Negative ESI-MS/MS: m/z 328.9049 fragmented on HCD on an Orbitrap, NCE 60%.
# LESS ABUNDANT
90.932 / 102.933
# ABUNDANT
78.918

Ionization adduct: [M-H]-. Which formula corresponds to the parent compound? C12H8BrClO2S. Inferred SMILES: C(=O)(O)CSc1ccc(Br)c2cccc(Cl)c12.
